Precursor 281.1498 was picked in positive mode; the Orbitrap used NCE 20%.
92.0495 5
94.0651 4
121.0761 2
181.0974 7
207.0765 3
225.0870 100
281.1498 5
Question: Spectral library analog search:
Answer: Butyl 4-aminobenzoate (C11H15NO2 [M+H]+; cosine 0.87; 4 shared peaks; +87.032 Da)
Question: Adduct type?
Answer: [M+H]+
Question: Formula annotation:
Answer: C14H20N2O4
Question: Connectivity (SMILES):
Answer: CC(C)(C)OC(=O)N(CCC(=O)O)Cc1cccnc1
